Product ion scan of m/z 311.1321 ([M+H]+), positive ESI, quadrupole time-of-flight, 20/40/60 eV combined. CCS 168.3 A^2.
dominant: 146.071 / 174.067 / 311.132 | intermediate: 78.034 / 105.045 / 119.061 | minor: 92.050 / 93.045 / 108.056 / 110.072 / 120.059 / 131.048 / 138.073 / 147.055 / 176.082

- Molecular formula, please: C14H16F2N4O2
- Tentative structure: C1N(C(=O)c2cnc3cc(C)nn3c2C)CCOCC1(F)F
- Identify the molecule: 4-{2,7-dimethylpyrazolo[1,5-a]pyrimidine-6-carbonyl}-6,6-difluoro-1,4-oxazepane
